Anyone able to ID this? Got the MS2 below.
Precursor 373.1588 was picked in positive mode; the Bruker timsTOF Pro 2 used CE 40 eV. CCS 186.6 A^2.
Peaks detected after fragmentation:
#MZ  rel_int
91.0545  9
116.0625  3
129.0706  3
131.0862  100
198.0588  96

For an [M+H]+ ion, the uncharged species has mass 373.1588 - 1.0073 = 372.1515 Da.
Of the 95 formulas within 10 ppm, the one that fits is C20H24N2O3S (+2.0 ppm, RDBE 10).
Top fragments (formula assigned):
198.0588 C9H12NO2S+, loss of C11H13NO
131.0862 C10H11+, loss of C10H14N2O3S
91.0545 C7H7+, loss of C13H18N2O3S; benzyl/tropylium
Hence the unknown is Cc1ccc(S(C)(=O)=O)cc1NCC(=O)NC1CCCc2ccccc21, corresponding to C20H24N2O3S.
